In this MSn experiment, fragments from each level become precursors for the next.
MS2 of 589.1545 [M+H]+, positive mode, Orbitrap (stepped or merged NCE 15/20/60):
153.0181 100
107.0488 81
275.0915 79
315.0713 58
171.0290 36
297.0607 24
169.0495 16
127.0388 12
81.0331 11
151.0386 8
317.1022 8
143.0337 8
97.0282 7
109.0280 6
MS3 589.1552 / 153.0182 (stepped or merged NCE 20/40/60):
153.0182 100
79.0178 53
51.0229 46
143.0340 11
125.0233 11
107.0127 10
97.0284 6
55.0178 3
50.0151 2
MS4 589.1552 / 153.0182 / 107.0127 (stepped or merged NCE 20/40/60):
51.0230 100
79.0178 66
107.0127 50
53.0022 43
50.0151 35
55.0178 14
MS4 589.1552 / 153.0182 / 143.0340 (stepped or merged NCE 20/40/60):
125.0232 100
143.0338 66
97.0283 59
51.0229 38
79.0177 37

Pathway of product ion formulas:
C28H29O14+, minus C21H24O10 gives C7H5O4+, minus CH2O2 gives C6H3O2+
Elemental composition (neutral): C28H28O14. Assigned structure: OC1C(COC(=O)c2cc(O)c(O)c(O)c2)OC(Oc2cc(O)c(C(=O)CCc3ccc(O)cc3)c(O)c2)C(O)C1O.
